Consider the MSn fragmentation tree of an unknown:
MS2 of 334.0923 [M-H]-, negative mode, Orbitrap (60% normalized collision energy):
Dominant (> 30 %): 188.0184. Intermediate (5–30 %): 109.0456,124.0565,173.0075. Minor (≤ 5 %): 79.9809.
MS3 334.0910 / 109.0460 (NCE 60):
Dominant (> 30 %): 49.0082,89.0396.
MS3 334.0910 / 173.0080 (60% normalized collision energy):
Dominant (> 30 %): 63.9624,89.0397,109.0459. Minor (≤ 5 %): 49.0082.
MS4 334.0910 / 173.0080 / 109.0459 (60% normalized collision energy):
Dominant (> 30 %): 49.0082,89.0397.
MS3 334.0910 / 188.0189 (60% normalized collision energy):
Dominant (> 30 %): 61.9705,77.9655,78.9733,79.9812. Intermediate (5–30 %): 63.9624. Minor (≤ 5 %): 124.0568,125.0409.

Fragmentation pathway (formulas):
C17H17FNO3S-, minus C10H11NO3S gives C7H6F-
C17H17FNO3S-, minus C10H11NO gives C7H6FO2S-, minus O2S gives C7H6F-
C17H17FNO3S-, minus C10H10O gives C7H7FNO2S-
Formula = C17H18FNO3S
Smiles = Cc1cc(F)ccc1S(=O)(=O)NCC1(O)Cc2ccccc2C1
